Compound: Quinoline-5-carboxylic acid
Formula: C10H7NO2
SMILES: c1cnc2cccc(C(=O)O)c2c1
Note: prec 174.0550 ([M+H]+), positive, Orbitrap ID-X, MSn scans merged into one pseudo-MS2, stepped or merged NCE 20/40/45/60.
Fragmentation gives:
mz_values = [51.023, 75.023, 77.038, 95.049, 102.046, 103.054, 128.049, 129.057, 130.065, 146.060, 174.055]
intensity_values = [8, 4, 4, 14, 3, 19, 12, 6, 42, 4, 100]
ion = ["", "", "C6H5+", "", "", "", "C9H6N+", "C9H7N+", "C9H8N+", "C9H8NO+", "C10H8NO2+"]
